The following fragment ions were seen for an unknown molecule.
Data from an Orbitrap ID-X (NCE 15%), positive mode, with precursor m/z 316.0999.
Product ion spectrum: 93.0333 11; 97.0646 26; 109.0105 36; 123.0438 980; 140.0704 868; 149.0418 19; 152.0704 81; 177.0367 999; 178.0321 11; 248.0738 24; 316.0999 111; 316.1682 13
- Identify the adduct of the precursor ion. [M+H]+
- Suggest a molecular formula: C17H17NO3S
- Which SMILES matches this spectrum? c1c(C)oc(C)c1C(=O)NCC(c1ccsc1)c1ccco1
